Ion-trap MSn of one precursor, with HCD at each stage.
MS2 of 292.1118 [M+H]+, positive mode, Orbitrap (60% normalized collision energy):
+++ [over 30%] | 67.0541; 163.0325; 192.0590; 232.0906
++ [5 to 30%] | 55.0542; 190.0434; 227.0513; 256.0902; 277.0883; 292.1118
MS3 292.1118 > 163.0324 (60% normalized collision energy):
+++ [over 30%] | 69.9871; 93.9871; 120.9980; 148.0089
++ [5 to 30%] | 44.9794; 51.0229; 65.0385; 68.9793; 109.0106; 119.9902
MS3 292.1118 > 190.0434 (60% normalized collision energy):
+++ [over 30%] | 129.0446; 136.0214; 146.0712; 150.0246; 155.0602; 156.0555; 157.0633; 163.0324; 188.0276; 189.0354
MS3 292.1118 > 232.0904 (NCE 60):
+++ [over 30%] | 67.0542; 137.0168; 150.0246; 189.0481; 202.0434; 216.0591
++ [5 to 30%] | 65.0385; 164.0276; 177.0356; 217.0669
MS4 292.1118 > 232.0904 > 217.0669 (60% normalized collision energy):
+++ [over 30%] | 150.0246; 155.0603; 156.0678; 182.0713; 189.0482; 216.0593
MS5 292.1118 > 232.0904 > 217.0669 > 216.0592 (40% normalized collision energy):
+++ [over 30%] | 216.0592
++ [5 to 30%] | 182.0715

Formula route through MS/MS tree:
C14H18N3O2S+ -(C6H11NO2)-> C8H7N2S+
C14H18N3O2S+ -(C5H10O2)-> C9H8N3S+
C14H18N3O2S+ -(C2H4O2)-> C12H14N3S+ -(CH3)-> C11H11N3S+ -(H)-> C11H10N3S+
1. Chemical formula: C14H17N3O2S
2. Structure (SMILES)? CCc1cc2c(N3CC(C)C(C(=O)O)C3)ncnc2s1
